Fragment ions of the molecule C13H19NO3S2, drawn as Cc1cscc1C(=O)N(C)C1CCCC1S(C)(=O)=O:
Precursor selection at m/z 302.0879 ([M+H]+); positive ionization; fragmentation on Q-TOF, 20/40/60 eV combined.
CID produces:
**LARGE, over 30%** 125.006
**MEDIUM, 5 to 30%** 97.011, 127.002
**SMALL, up to 5%** 302.088
